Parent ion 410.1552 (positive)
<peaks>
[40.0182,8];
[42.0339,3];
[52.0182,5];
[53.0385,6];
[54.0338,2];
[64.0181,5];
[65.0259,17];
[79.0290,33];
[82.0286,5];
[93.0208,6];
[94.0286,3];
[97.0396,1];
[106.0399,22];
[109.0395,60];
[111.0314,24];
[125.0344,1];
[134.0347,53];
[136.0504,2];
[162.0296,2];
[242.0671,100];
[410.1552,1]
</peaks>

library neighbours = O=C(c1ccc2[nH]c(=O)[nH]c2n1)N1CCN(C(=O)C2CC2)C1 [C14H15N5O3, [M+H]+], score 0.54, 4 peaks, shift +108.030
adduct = [M+H]+
candidate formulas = C17H18F3N7O2 (+1.3 ppm), C14H19F4N7O3 (-1.5 ppm), C10H25ClFN7O7 (-2.1 ppm); 74 CHNOPSFCl formulas within 5 ppm
formula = C17H18F3N7O2
smiles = Cc1c(C(=O)N2CCN(CC(F)(F)F)CC2)cnn1-c1nn2cccc2c(=O)[nH]1
instrument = Orbitrap ID-X, MSn scans merged into one pseudo-MS2
collision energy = NCE 20/30/40/60 merged
